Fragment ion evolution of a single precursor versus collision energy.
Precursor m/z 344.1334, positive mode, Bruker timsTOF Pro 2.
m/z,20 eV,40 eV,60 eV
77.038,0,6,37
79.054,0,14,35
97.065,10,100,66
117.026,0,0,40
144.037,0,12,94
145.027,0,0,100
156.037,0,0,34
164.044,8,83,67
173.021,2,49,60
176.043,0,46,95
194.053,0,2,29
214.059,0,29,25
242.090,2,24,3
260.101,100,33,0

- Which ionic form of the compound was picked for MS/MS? [M+H]+
- Provide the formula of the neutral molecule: C14H16F3N5O2
- Give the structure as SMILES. c1(NC(c2nc(C)no2)C2CCOCC2)nccc(C(F)(F)F)n1
